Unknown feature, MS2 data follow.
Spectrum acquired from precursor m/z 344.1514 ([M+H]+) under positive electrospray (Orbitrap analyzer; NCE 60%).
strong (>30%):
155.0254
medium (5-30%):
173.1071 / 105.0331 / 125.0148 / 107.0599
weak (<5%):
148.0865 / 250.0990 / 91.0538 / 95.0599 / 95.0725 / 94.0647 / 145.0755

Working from [M+H]+: M = 344.1514 - 1.0073 = 343.1441 Da.
Within 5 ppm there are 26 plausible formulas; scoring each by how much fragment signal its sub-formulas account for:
C18H22N3O2P -2.4 ppm, 100%
C19H22ClN3O -3.0 ppm, 100%
C12H21F4N5S -3.7 ppm, 78%
C12H21N7O3S +4.3 ppm, 94%
C14H19F2N5O3 -4.3 ppm, 94%
Both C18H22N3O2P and C19H22ClN3O rationalize the MS/MS pattern to the same extent, and the correct formula is C19H22ClN3O (-3.0 ppm, RDBE 10).
Sub-formulas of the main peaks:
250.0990 C14H17ClNO+, loss of C5H6N2
173.1071 C11H13N2+, loss of C8H10ClNO
155.0254 C8H8ClO+, loss of C11H15N3
125.0148 C7H6Cl+, loss of C12H17N3O; chlorobenzyl
107.0599 C6H7N2+, loss of C13H16ClNO
105.0331 C7H5O+, loss of C12H18ClN3
95.0725 C6H9N+, loss of C13H14ClN2O
95.0599 C5H7N2+, loss of C14H16ClNO
91.0538 C7H7+, loss of C12H16ClN3O; benzyl/tropylium
Likely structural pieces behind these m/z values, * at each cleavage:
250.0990 *CC1CCN(Cc2cccc(OC)c2Cl)C1C*
173.1071 *CCC1CN(c2ccccn2)CC1*
155.0254 *Cc1cccc(OC)c1Cl
125.0148 *Cc1cccc(*)c1Cl
So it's C1C2C(CCN2Cc2cccc(OC)c2Cl)CN1c1ccccn1, which fits C19H22ClN3O.
